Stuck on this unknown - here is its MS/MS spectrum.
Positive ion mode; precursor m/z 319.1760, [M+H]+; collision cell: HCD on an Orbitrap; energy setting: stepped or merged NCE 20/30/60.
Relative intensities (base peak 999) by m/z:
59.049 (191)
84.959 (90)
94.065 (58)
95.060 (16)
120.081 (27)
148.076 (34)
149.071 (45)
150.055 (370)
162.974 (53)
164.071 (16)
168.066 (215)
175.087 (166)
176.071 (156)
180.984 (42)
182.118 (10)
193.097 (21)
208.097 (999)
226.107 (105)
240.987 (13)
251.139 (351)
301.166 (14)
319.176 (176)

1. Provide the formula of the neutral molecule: C16H22N4O3
2. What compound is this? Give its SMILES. COCCn1c(C)cc(C)c(C(=O)NCCn2cccn2)c1=O
